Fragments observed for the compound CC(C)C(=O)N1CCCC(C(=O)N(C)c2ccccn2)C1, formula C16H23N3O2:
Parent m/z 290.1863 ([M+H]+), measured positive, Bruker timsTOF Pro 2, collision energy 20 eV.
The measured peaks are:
182.1199		100 (C10H16NO2+)
112.0772		28 (C6H10NO+)
154.1229		21 (C9H16NO+)
84.0804		16 (C5H10N+)
290.1895		14 (C16H24N3O2+)
109.0765		8 (C6H9N2+)
95.0872		3
CCS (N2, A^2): 161.5
